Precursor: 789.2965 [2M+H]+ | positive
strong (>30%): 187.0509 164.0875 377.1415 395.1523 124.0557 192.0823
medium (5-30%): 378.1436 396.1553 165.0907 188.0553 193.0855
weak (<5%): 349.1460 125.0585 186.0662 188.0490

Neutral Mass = 394.1441
Formula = C21H19FN4O3
Fragments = 349.1460 C20H18FN4O+; 192.0823 C11H11FNO+; 164.0875 C10H11FN+; 124.0557 C7H7FN+
Groups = amide, lactam, benzene ring, aryl fluoride
Smiles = Cc1nnc(-c2cccc(C(=O)NC3CCCN(c4ccccc4F)C3=O)c2)o1
Instrument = Bruker timsTOF Pro 2
Collision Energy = 60 eV
Ccs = 264.4
